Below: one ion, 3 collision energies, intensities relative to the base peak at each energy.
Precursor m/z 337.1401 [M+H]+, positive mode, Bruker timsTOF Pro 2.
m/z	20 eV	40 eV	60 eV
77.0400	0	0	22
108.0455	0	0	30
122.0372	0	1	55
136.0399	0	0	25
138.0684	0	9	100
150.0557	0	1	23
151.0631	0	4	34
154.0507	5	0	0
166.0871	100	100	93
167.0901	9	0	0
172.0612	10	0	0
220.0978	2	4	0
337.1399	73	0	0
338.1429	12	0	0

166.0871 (C9H12NO2+) rules the low-energy spectrum, and 138.0684 (C8H10O2+) rules the high-energy one.
1. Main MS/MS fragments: 172.0612 C7H10NO4+; 166.0871 C9H12NO2+; 151.0631 C8H9NO2+; 150.0557 C8H8NO2+; 138.0684 C8H10O2+; 136.0399 C7H6NO2+; 122.0372 C7H6O2+; 108.0455 C6H6NO+
2. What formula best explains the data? C16H20N2O6
3. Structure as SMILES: COc1cc(OC)cc(N2CC(C(=O)NCCC(=O)O)CC2=O)c1
